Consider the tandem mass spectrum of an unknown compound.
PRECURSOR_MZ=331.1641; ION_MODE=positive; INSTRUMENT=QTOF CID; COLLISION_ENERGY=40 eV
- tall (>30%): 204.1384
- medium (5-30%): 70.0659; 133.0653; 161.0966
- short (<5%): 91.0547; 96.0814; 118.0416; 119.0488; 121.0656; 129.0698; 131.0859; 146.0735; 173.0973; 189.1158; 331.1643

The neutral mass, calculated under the [M+H]+ assumption, is 331.1641 - 1.0073 = 330.1568 Da.
Neutral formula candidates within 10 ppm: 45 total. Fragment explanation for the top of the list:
C18H22N2O4 -3.4 ppm, 100%
C16H21F3N2O2 +4.0 ppm, 100%
C14H18N8O2 +4.7 ppm, 100%
Tie-break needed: C16H21F3N2O2 = C18H22N2O4 on fragment coverage. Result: C16H21F3N2O2 (+4.0 ppm, RDBE 6).
Major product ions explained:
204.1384 C13H18NO+, loss of C3H4F3NO
161.0966 C11H13O+, loss of C5H9F3N2O
133.0653 C9H9O+, loss of C7H13F3N2O
91.0547 C7H7+, loss of C9H15F3N2O2; benzyl/tropylium
70.0659 C4H8N+, loss of C12H14F3NO2
Cleavage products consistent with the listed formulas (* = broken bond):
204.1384 *CN1CCC(c2cccc(OC)c2)CC1
Conclusion: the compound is C(C(=O)NCC(F)(F)F)N1CCC(c2cccc(OC)c2)CC1, formula C16H21F3N2O2.
